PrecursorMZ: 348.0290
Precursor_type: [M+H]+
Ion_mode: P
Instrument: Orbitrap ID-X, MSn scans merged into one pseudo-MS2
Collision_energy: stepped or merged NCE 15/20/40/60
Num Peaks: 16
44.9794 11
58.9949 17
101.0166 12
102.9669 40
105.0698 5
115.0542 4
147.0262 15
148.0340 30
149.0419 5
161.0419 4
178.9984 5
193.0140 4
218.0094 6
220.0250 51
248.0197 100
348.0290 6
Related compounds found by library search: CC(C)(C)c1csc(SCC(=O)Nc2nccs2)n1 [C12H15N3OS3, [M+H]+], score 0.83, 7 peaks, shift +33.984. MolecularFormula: C15H13N3OS3. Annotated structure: Cc1ccc(-c2csc(SCC(=O)Nc3nccs3)n2)cc1.
